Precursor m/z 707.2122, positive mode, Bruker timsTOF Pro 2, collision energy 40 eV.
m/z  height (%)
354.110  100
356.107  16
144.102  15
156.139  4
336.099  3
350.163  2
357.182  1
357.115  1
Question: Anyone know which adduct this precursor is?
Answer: [2M+H]+
Question: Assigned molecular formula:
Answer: C17H20ClNO5
Question: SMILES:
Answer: CC1CCC(C(=O)O)CN1C(=O)Cc1cc(Cl)c2c(c1)OCCO2
